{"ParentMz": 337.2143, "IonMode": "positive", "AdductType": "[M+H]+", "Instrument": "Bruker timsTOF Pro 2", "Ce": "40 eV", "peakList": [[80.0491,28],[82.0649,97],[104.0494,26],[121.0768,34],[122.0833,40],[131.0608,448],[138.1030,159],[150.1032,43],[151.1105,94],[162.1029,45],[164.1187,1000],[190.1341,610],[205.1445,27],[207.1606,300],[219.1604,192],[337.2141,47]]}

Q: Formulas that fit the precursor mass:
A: C19H24N6 (+2.3 ppm), C18H34ClFS (+4.9 ppm), C18H31F3S (-8.4 ppm), C13H29ClN6O2 (+8.8 ppm); 25 CHNOPSFCl formulas within 10 ppm
Q: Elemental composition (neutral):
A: C19H24N6
Q: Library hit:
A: 2-{[4-(2-ethyl-6-methylpyrimidin-4-yl)piperazin-1-yl]methyl}-1H-1,3-benzodiazole
Q: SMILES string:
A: CCc1nc(C)cc(N2CCN(Cc3nc4ccccc4[nH]3)CC2)n1
